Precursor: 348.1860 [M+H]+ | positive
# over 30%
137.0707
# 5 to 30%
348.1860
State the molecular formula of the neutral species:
C17H25N5OS
Identify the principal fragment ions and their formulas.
137.0707 C7H9N2O+
Any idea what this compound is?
1-[(2-ethyl-1,3-thiazol-4-yl)methyl]-4-(1,3,5-trimethyl-1H-pyrazole-4-carbonyl)piperazine
Deduced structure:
CCc1nc(CN2CCN(C(=O)c3c(C)nn(C)c3C)CC2)cs1
MS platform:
Orbitrap ID-X
Which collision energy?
merged NCE 20/30/60
